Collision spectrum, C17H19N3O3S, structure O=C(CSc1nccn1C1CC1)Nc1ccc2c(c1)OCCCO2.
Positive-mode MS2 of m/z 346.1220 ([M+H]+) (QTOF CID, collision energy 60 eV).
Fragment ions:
69.045 (217, C3H5N2+), 80.050 (243, C5H6N+), 81.045 (458, C4H5N2+), 83.990 (536, C3H2NS+), 85.011 (306), 92.050 (463, C6H6N+), 98.006 (251, C4H4NS+), 106.053 (293, C6H6N2+), 107.061 (353, C6H7N2+), 111.002 (999, C4H3N2S+), 119.061 (905), 120.045 (352, C7H6NO+), 121.071 (211), 125.017 (586, C5H5N2S+), 148.040 (266, C8H6NO2+), 153.049 (881, C7H9N2S+)
